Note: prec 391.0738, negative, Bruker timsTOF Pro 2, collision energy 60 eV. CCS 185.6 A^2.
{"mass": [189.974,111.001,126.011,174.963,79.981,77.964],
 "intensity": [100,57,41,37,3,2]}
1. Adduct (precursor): [M+HCOO]-
2. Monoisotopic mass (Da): 346.0754
3. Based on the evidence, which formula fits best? C14H19ClN2O4S
4. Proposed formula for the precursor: C15H20ClN2O6S-
5. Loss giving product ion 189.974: C9H15NO4
6. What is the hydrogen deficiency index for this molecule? 6
7. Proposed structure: O=C(NCCO)C1CCN(S(=O)(=O)c2ccc(Cl)cc2)CC1
8. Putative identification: 1-(4-chlorobenzenesulfonyl)-N-(2-hydroxyethyl)piperidine-4-carboxamide
